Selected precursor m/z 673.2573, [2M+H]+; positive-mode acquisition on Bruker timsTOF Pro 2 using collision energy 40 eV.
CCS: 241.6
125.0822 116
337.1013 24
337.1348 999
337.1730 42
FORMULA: C15H20N4O3S
FRAGMENTS: 125.0822 C5H9N4+
SMILES: COc1cc(C(C)Nc2nnc(C)c(C)n2)ccc1S(C)(=O)=O
